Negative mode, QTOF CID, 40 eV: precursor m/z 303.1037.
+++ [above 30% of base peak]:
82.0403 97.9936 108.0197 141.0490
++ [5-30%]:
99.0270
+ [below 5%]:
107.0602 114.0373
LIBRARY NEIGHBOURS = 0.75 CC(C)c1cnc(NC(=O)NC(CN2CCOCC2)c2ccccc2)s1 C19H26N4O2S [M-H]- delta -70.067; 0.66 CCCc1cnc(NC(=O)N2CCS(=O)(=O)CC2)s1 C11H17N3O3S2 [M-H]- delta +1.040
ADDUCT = [M-H]-
CANDIDATE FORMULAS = C13H16N6OS (+1.1 ppm), C10H22F2N2O2S2 (+6.2 ppm), C15H14F2N4O (-8.5 ppm); 48 CHNOPSFCl formulas within 10 ppm
FORMULA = C13H16N6OS
SMILES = n1(CCC#N)ccc(NC(=O)Nc2nc(CCC)cs2)n1
